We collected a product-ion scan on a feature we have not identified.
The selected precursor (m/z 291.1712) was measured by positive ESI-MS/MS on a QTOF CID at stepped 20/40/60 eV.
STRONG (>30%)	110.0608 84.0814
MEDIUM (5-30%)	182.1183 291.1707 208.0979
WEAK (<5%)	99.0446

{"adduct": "[M+H]+", "precursor_ion": "C16H23N2O3+", "formula": "C16H22N2O3", "rdbe": "7", "groups": "amide; pyridine; piperidine", "smiles": "Cc1cnccc1OC1CCN(C(=O)C2CCOC2)CC1"}
